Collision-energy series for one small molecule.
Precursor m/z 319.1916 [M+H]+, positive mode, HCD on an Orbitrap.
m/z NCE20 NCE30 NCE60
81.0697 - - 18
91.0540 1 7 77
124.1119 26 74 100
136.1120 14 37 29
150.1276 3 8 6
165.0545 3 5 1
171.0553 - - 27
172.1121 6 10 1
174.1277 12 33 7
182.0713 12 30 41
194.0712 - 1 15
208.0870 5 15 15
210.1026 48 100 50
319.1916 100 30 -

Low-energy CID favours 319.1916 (C20H23N4+), whereas high-energy CID favours 124.1119 (C8H14N+).
Q: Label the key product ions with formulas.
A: 210.1026 C13H12N3+, 208.0870 C13H10N3+, 194.0712 C12H8N3+, 182.0713 C11H8N3+, 136.1120 C9H14N+, 124.1119 C8H14N+, 91.0540 C7H7+, 81.0697 C6H9+
Q: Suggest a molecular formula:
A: C20H22N4
Q: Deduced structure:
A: N#Cc1cc(N2CC(N3CC4CCCC4C3)C2)nc2ccccc12
